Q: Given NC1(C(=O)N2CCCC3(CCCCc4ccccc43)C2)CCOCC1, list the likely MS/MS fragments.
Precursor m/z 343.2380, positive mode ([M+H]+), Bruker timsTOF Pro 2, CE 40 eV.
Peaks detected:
70.066 / 5.1 | 82.066 / 4.4 | 100.076 / 100.0 | 117.070 / 19.6 | 129.070 / 5.8 | 131.086 / 19.4 | 143.086 / 8.6 | 145.102 / 17.1 | 157.102 / 22.5 | 199.149 / 9.9 | 216.175 / 68.7 | 296.202 / 7.1
